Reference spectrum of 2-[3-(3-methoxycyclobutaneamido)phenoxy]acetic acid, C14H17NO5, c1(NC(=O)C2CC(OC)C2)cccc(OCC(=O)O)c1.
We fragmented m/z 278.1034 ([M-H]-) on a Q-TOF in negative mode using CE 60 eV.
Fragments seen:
- medium (5-30%): 107.0371
- large (30-100%): 108.0450, 120.0461
